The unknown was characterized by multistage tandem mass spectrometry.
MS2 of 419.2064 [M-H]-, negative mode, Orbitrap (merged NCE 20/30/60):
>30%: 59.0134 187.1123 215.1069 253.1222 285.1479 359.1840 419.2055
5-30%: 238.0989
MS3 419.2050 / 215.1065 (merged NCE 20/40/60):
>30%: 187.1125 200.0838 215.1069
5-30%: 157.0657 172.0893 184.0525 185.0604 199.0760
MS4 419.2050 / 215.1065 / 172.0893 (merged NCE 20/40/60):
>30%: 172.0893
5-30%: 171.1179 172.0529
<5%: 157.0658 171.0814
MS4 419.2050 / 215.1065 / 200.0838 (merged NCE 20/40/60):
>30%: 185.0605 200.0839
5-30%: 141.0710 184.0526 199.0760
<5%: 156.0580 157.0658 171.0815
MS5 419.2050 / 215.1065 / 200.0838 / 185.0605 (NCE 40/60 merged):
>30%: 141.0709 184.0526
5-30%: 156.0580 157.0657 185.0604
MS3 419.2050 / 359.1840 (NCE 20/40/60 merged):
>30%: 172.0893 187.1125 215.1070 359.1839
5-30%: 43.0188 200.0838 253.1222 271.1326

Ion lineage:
C23H31O7-, minus C9H16O5 gives C14H15O2-, minus C2H3O gives C12H12O-
C23H31O7-, minus C9H16O5 gives C14H15O2-, minus CH3 gives C13H12O2-, minus CH3 gives C12H9O2-
C23H31O7-, minus C2H4O2 gives C21H27O5-
{"formula": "C23H32O7", "class": "Lipids and lipid-like molecules > Prenol lipids > Diterpenoids", "smiles": "COC(=O)C1(C)CCC(O)C2(C)c3c(O)cc(C(C)C)cc3C(O)C(OC(C)=O)C12", "name": "Methyl 6-(acetyloxy)-1,7,11-trihydroxyabieta-8(14),9(11),12-trien-18-oate"}
